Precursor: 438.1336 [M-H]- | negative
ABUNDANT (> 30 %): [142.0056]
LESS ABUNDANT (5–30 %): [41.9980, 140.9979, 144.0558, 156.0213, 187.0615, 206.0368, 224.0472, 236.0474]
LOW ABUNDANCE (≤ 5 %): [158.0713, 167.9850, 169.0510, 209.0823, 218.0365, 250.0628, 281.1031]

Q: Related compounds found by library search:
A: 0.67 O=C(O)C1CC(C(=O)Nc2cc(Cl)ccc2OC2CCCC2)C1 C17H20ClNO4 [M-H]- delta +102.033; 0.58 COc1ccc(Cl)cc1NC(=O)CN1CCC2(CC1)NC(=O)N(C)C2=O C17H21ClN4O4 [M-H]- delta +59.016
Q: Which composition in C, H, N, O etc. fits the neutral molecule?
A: C22H22ClN5O3
Q: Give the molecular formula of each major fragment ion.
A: 236.0474 C13H6N3O2-, 224.0472 C12H6N3O2-, 209.0823 C12H9N4-, 167.9850 C7H3ClNO2-, 41.9980 CNO-
Q: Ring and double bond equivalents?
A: 14
Q: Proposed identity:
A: N-(5-CHLORO-2-METHOXYPHENYL)-1-[5-(PYRIDIN-2-YL)-1H-PYRAZOLE-3-CARBONYL]PIPERIDINE-3-CARBOXAMIDE
Q: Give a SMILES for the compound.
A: COc1ccc(Cl)cc1NC(=O)C1CCCN(C(=O)c2cc(-c3ccccn3)n[nH]2)C1
Q: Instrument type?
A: Orbitrap ID-X
Q: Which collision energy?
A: NCE 45
